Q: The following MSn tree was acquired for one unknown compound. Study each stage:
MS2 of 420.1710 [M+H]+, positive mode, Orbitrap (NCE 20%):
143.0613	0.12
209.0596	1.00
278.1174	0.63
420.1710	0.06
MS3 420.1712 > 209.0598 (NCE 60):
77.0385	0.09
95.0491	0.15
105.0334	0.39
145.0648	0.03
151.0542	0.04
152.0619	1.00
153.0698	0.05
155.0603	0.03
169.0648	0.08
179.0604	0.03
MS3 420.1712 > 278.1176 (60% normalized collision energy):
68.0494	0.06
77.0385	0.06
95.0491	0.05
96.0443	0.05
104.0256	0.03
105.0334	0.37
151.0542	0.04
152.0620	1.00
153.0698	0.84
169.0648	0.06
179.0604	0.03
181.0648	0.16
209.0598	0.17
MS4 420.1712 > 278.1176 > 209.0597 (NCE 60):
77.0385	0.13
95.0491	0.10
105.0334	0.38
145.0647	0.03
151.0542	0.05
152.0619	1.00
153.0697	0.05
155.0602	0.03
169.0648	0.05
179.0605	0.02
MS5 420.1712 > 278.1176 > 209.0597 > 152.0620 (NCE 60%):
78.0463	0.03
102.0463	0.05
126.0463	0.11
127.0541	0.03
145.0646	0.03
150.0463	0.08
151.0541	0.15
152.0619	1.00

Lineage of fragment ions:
C24H23FN3O3+ -(C10H14FN3O)-> C14H9O2+
C24H23FN3O3+ -(C6H7FN2O)-> C18H16NO2+ -(C4H7N)-> C14H9O2+ -(C2HO2)-> C12H8+
Q: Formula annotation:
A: C24H22FN3O3
Q: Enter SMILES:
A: CCc1ncnc(OC2CCN(C(=O)c3ccccc3C(=O)c3ccccc3)C2)c1F
